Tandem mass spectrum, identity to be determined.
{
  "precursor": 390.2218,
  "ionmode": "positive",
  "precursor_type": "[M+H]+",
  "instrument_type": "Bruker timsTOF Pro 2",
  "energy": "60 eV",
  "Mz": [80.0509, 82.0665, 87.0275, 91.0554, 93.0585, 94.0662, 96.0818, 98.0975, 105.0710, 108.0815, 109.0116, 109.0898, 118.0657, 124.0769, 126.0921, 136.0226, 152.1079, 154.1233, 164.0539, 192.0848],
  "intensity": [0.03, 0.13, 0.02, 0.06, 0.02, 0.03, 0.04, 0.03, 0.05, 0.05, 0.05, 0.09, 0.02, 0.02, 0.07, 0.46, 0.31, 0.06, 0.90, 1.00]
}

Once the [M+H]+ adduct is accounted for, M = 390.2218 - 1.0073 = 389.2145 Da.
Candidates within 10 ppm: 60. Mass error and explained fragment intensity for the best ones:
C18H32FN3O3S -0.8 ppm, 100%
C21H31N3O2S +2.1 ppm, 100%
C19H36NO3PS -2.1 ppm, 100%
In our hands C21H31N3O2S and C18H32FN3O3S covered the product ions equally; we went with C21H31N3O2S (+2.1 ppm, RDBE 8).
Can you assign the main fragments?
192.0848 C11H14NS+, loss of C10H18N2O2
164.0539 C9H10NS+, loss of C12H22N2O2
152.1079 C9H14NO+, loss of C12H18N2OS
109.0898 C7H11N+, loss of C14H21N2O2S
82.0665 C5H8N+, loss of C16H24N2O2S
Substructure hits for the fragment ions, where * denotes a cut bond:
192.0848 *C(c1ccccc1)N1CCSCC1
152.1079 *C1CCN(C2CCOC2)CC1
82.0665 *C1CCN(*)CC1
So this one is N-[1-(oxolan-3-yl)piperidin-4-yl]-2-phenyl-2-(thiomorpholin-4-yl)acetamide, C21H31N3O2S, with SMILES C1CSCCN1C(C(=O)NC1CCN(C2CCOC2)CC1)c1ccccc1.
